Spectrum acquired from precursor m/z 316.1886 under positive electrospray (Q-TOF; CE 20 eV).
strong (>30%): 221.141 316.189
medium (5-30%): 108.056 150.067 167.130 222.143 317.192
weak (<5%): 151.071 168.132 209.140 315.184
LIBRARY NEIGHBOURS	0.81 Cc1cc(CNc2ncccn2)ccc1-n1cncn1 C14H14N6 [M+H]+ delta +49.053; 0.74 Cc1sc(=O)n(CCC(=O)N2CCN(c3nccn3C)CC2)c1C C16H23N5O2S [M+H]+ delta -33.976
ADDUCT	[M+H]+
NEUTRAL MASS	315.1808
CANDIDATE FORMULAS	C15H21N7O (+1.8 ppm), C12H27F2N3O2S (+6.7 ppm), C11H27ClFN5O2 (-7.6 ppm), C17H30ClNS (+8.2 ppm); 21 CHNOPSFCl formulas within 10 ppm
FORMULA	C15H21N7O
PRECURSOR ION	C15H22N7O+
FRAGMENTS	221.141 C11H17N4O+; 167.130 C8H15N4+; 150.067 C7H8N3O+; 108.056 C5H6N3+
NAME	1-[3-(propan-2-yl)-5H,6H,7H,8H-[1,2,4]triazolo[4,3-a]pyrazin-7-yl]-3-[(pyrimidin-2-yl)amino]propan-1-one
SMILES	CC(C)c1nnc2n1CCN(C(=O)CCNc1ncccn1)C2
